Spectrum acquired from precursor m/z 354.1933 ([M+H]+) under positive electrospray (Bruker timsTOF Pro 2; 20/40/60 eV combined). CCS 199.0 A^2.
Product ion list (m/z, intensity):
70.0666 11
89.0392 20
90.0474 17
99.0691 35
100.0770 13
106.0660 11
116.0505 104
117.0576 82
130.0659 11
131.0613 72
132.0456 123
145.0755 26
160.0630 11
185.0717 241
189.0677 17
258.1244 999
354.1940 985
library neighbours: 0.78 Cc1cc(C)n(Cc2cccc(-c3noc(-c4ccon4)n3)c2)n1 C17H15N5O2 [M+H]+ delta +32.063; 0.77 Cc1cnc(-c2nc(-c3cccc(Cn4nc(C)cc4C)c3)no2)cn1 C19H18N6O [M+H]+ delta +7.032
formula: C19H23N5O2
smiles: Cc1cc(C)n(Cc2ccc(-c3noc(C4CNCC(C)O4)n3)cc2)n1
